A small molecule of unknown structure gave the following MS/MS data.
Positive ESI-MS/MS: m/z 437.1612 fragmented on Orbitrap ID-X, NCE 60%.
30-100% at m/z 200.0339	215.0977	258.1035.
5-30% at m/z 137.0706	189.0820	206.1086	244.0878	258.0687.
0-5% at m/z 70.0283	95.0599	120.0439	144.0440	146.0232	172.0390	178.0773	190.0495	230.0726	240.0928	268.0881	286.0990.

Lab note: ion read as [M+H]+, so M = 437.1612 - 1.0073 = 436.1539 Da.
Within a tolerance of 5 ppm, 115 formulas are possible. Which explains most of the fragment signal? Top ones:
C18H22ClFN8O2 +0.2 ppm, 100%
C17H22FN8O3P +0.6 ppm, 100%
C23H21FN4O4 -1.7 ppm, 100%
Equal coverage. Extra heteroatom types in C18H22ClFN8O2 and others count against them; C23H21FN4O4 stands (-1.7 ppm, RDBE 15).
Fragments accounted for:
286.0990 C15H13FN3O2+, loss of C8H9NO2
258.1035 C14H13FN3O+, loss of C9H9NO3
244.0878 C13H11FN3O+, loss of C10H11NO3
215.0977 C13H12FN2+, loss of C10H10N2O4
206.1086 C11H13FN3+, loss of C12H9NO4
200.0339 C11H6NO3+, loss of C12H16FN3O
189.0820 C11H10FN2+, loss of C12H12N2O4
146.0232 C8H4NO2+, loss of C15H18FN3O2
120.0439 C7H6NO+, loss of C16H16FN3O3
Give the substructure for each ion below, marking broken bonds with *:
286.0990 *C(=O)CC1C(=O)Nc2c(CC)c(-c3ccc(F)cc3)nn21
258.1035 *CC1C(=O)Nc2c(CC)c(-c3ccc(F)cc3)nn21
244.0878 *C1C(=O)Nc2c(CC)c(-c3ccc(F)cc3)nn21
206.1086 *Nc1c(CC)c(-c2ccc(F)cc2)nn1*
Candidate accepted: CCc1c(-c2ccc(F)cc2)nn2c1NC(=O)C2CC(=O)Nc1ccccc1C(=O)OC, C23H21FN4O4.
